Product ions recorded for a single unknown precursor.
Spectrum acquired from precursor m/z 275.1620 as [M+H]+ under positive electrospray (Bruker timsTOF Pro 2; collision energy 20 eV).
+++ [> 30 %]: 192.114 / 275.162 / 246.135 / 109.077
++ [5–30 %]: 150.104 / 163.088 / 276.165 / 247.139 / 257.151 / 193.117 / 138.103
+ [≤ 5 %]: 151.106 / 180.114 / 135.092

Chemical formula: C13H18N6O. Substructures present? amide, secondary amine, pyrrolidine, pyrazole. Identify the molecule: (3R,4S)-4-(1,5-dimethyl-1H-pyrazol-4-yl)-N-(1H-pyrazol-4-yl)pyrrolidine-3-carboxamide. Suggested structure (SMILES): Cc1c(C2CNCC2C(=O)Nc2cn[nH]c2)cnn1C.
